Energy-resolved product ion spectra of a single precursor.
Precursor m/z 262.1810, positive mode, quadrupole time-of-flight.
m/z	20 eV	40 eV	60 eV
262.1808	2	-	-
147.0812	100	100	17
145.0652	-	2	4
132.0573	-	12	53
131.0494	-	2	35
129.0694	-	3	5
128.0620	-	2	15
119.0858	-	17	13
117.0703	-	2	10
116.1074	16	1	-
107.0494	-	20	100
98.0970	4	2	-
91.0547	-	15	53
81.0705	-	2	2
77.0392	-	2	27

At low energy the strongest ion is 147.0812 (C10H11O+), but at high energy 107.0494 (C7H7O+) outgrows it.
ADDUCT	[M+H]+
FORMULA	C16H23NO2
SMILES	Oc1ccc2c(c1)C(NCC1CCCC1O)CCC2
NAME	8-({[(1S,2R)-2-hydroxycyclopentyl]methyl}amino)-5,6,7,8-tetrahydronaphthalen-2-ol
